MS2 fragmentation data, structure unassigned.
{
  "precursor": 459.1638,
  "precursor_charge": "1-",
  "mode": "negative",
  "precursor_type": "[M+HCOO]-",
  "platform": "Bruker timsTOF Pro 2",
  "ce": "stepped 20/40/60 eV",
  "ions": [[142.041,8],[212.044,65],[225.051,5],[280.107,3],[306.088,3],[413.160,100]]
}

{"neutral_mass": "414.1667", "fragments": "413.160 C22H20F3N4O-; 280.107 C14H13F3N3-; 212.044 C9H5F3N3-; 142.041 C8H4N3-", "neutral_losses": "CH2O2 (formic acid from the adduct) to 413.160", "formula": "C22H21F3N4O", "rdbe": "13", "groups": "amide; aniline nitrogen; benzene ring; piperidine; pyrimidine; trifluoromethyl", "smiles": "O=C(NCc1ccccc1)C1CCN(c2nc(C(F)(F)F)nc3ccccc23)CC1", "name": "N-benzyl-1-[2-(trifluoromethyl)quinazolin-4-yl]piperidine-4-carboxamide"}
